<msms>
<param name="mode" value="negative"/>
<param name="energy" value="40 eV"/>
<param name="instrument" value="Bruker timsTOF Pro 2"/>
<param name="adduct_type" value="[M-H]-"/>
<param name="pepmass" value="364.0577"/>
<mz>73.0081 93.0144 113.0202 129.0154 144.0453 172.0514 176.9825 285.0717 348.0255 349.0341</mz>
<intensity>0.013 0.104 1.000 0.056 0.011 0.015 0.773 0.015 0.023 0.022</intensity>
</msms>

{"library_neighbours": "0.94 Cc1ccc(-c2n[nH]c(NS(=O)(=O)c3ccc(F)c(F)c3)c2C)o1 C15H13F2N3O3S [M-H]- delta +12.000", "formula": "C16H13F2N3O3S", "precursor_ion": "C16H12F2N3O3S-", "fragments": "176.9825 C6H3F2O2S-; 113.0202 C6H3F2-; 93.0144 C6H2F-", "groups": "methoxy, sulfonamide, benzene ring, pyrazole, aryl fluoride", "smiles": "COc1ccccc1-c1cc(NS(=O)(=O)c2cc(F)cc(F)c2)[nH]n1"}
